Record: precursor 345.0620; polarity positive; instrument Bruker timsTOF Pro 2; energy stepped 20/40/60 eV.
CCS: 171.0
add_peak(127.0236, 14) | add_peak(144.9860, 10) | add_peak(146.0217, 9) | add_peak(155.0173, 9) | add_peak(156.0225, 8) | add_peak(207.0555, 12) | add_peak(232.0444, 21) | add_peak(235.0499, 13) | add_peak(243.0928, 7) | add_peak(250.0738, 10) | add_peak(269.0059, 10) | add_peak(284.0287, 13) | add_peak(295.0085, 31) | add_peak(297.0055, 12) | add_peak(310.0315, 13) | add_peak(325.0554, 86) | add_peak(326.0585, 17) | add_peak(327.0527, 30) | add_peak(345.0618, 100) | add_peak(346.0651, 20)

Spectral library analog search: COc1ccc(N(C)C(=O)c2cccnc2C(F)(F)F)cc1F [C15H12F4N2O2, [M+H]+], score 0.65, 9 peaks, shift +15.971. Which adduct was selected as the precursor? [M+H]+. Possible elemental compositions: C11H14F2O10 (-2.3 ppm), C15H12ClF3N2O2 (+2.3 ppm), C14H15F2N2O2PS (-3.7 ppm), C9H14ClF5N2O4 (-4.4 ppm), C10H18ClF4O4P (-5.8 ppm); 121 CHNOPSFCl formulas within 10 ppm. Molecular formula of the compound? C15H12ClF3N2O2. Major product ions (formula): 325.0554 C15H12ClF2N2O2+; 310.0315 C14H9ClF2N2O2+; 295.0085 C13H6ClF2N2O2+; 207.0555 C13H7N2O+; 146.0217 C6H3F3N+. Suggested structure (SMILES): Clc1cc(N(C)C(=O)c2cccnc2C(F)(F)F)ccc1OC.
